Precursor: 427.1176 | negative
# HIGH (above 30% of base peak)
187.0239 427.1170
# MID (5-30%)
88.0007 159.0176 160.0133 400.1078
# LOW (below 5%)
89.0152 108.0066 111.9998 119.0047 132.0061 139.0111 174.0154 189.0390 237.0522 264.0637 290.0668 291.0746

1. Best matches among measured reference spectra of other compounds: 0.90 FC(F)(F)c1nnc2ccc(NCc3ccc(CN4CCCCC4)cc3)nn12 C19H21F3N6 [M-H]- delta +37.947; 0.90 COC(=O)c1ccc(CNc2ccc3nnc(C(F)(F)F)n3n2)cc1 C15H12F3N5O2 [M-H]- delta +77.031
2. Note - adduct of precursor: [M-H]-
3. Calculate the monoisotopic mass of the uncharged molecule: 428.1242
4. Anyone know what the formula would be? C17H19F3N6O2S
5. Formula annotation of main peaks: 187.0239 C6H2F3N4-
6. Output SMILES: CCN(CC)S(=O)(=O)c1ccc(CNc2ccc3nnc(C(F)(F)F)n3n2)cc1
7. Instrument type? Bruker timsTOF Pro 2
8. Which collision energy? 20/40/60 eV combined
9. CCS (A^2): 195.1
